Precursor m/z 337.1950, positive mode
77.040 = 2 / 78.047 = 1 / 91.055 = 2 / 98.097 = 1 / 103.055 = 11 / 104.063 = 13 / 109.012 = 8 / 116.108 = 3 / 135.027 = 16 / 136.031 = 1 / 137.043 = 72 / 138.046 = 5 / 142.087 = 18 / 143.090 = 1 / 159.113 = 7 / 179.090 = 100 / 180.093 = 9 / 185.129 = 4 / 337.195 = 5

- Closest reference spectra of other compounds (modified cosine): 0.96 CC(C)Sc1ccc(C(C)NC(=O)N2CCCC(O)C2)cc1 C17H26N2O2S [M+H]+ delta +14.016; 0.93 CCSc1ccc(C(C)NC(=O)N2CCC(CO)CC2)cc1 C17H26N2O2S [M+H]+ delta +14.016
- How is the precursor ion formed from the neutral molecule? [M+H]+
- Formula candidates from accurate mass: C18H28N2O2S (+1.7 ppm), C15H26F2N2O4 (+4.9 ppm), C15H30Cl2N4 (+8.8 ppm); 32 CHNOPSFCl formulas within 10 ppm
- What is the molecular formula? C18H28N2O2S
- Structure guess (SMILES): CC(C)Sc1ccc(C(C)NC(=O)N2CCC(CO)CC2)cc1
- Instrument: Bruker timsTOF Pro 2
- Which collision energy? stepped 20/40/60 eV
- CCS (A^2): 191.5
